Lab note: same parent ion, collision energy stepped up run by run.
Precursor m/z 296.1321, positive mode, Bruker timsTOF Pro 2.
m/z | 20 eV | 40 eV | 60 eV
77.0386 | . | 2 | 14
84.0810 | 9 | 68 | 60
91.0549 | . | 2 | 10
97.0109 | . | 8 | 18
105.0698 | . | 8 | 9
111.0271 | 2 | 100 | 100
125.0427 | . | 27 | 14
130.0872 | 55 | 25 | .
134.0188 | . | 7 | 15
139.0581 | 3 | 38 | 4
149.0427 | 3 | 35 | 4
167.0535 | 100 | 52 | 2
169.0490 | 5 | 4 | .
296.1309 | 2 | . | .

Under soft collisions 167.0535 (C9H11OS+) leads; under hard collisions 111.0271 (C6H7S+) leads.
Adduct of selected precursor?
[M+H]+
Give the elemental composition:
C15H21NO3S
Annotated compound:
1-[4-(5-methylthiophen-2-yl)butanoyl]piperidine-2-carboxylic acid
Any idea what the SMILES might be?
Cc1ccc(CCCC(=O)N2CCCCC2C(=O)O)s1
